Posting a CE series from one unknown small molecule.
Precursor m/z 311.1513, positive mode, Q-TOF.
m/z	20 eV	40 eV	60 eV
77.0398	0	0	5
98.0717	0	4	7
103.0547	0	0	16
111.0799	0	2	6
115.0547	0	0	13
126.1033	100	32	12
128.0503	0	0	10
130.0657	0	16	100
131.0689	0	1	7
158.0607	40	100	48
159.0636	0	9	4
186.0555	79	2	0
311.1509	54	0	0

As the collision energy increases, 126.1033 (C6H12N3+) gives way to 130.0657 (C9H8N+) as the dominant ion.
Adduct: [M+H]+
Formula: C17H18N4O2
Smiles: CCc1cc(NC(=O)Cc2cc3ccccc3[nH]c2=O)n(C)n1
